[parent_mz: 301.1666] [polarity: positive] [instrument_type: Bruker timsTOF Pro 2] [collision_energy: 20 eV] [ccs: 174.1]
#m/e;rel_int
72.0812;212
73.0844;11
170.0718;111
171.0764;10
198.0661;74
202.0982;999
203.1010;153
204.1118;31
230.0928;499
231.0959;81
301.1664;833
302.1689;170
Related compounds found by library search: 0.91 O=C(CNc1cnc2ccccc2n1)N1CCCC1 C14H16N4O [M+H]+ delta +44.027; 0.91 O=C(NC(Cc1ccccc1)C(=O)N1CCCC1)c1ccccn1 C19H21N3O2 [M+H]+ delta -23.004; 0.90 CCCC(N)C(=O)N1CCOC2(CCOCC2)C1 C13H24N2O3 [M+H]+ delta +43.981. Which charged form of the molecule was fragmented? [M+H]+. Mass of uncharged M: 300.1586. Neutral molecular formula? C16H20N4O2. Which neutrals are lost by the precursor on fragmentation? C4H9N (pyrrolidine) to 230.0928. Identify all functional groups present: amide, methoxy, nitrile, pyridine, pyrrolidine. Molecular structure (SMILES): COC1CC(C(=O)N2CCCC2)N(c2ccc(C#N)nc2)C1.
